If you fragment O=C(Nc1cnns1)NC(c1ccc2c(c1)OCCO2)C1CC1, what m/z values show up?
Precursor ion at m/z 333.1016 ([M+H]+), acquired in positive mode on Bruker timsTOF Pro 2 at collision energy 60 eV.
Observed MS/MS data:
# +++ above 30% of base peak
115.0548 [C9H7+] 118.0419 117.0703 [C9H9+] 174.0678 149.0603 [C9H9O2+] 91.0549 [C7H7+] 105.0704 [C8H9+] 145.0653 [C10H9O+]
CCS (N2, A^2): 178.4
